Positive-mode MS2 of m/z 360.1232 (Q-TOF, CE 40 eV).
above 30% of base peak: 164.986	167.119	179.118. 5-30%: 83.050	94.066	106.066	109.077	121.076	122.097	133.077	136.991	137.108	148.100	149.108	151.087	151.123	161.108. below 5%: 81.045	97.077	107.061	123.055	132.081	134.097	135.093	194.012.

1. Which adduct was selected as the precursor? [M+H]+
2. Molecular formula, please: C17H18ClN5O2
3. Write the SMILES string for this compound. C(NC(=O)c1ncc(C#N)cc1Cl)C1CCOC1c1cnn(CC)c1
